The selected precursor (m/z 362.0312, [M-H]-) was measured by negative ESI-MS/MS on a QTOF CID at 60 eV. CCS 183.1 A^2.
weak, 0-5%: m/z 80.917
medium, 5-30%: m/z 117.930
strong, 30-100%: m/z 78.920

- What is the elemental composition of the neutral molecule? C16H15BrFN3O
- Molecular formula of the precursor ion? C16H14BrFN3O-
- Ring/double-bond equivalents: 10
- Structure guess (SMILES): O=C(NC1CC1c1cccc(F)c1)c1[nH]nc(C2CC2)c1Br
